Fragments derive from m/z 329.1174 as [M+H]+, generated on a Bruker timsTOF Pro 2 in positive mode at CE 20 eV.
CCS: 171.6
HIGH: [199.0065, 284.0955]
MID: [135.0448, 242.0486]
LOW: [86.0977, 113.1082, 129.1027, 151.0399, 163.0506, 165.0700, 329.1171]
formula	C14H20N2O5S
smiles	CCCCN(CC(N)=O)S(=O)(=O)c1ccc2c(c1)OCCO2
